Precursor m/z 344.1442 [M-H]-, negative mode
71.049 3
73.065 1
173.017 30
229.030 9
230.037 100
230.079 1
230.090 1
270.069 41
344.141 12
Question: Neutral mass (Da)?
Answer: 345.1511
Question: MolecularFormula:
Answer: C18H23N3O2S
Question: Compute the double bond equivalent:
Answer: 9
Question: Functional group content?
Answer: ketone, benzene ring, thiazole
Question: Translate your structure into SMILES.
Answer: CCCCOCCCN1CC(=O)C(c2nc3ccccc3s2)=C1N
Question: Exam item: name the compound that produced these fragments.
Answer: (Chimeric precursor selection)
Question: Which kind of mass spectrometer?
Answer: Orbitrap ID-X
Question: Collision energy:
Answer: NCE 30
